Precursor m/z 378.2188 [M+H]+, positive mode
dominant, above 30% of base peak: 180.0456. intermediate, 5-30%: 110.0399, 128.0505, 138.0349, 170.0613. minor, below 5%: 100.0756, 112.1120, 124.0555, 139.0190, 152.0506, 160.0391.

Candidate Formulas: C20H28FN3O3 (+0.1 ppm), C11H30F2N7O3P (-0.2 ppm), C22H32ClNO2 (-1.7 ppm), C20H31ClF3N (+4.8 ppm); 25 CHNOPSFCl formulas within 5 ppm
Formula: C20H28FN3O3
Smiles: CC(=O)Nc1cc(C(=O)N2CCC(CCN3CCOCC3)CC2)ccc1F
Instrument: Orbitrap ID-X
Collision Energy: NCE 60%
